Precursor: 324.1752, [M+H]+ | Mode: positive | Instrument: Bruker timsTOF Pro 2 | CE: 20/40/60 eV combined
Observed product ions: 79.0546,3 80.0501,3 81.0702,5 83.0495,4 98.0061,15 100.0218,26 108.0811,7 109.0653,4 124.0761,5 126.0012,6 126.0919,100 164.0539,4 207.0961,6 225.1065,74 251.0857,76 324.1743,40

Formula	C16H25N3O2S
Smiles	CC(C)CNC(=O)N1CCCC(CC(=O)Nc2ccsc2)C1
